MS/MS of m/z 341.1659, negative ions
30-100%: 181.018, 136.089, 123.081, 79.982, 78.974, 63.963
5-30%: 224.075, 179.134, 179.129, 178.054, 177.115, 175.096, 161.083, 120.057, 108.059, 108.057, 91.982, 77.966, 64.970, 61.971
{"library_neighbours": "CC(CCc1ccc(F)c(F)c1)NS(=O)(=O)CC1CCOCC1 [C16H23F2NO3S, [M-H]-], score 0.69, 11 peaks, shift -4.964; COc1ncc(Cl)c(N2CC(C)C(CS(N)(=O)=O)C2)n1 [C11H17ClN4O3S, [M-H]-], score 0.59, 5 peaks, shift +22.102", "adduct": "[M-H]-", "formula": "C15H26N4O3S", "precursor_ion": "C15H25N4O3S-", "fragments": "181.018 C6H5N4OS-; 136.089 C7H10N3-; 108.057 C5H6N3-; 79.982 H2NO2S-; 78.974 HNO2S-; 77.966 NO2S-; 64.970 HO2S-; 63.963 O2S-", "groups": "sulfonamide", "smiles": "CC(C)c1nnc2n1CC(NS(=O)(=O)CC1CCCCO1)CC2", "instrument": "Bruker timsTOF Pro 2", "collision_energy": "60 eV", "ccs": "187.1"}
